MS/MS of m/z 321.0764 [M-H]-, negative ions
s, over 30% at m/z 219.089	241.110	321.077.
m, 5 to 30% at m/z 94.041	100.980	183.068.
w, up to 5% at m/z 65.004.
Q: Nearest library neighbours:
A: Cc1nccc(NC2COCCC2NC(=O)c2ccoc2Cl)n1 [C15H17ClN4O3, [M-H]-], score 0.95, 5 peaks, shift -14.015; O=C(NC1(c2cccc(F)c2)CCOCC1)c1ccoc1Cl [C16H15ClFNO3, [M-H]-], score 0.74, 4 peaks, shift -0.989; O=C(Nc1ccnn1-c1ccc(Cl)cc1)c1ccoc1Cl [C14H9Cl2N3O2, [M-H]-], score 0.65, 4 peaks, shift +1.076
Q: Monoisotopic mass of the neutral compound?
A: 322.0833
Q: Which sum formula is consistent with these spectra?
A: C14H15ClN4O3
Q: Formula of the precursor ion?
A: C14H14ClN4O3-
Q: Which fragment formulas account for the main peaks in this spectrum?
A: 241.110 C13H13N4O-; 219.089 C10H11N4O2-; 183.068 C10H7N4-; 100.980 C4H2ClO-; 94.041 C4H4N3-
Q: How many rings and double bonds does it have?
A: 9
Q: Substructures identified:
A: amide; furan; pyrimidine; aryl chloride
Q: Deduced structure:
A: O=C(NC1CCOCC1Nc1ccncn1)c1ccoc1Cl
Q: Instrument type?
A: Bruker timsTOF Pro 2
Q: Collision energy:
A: stepped 20/40/60 eV
Q: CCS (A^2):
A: 171.8
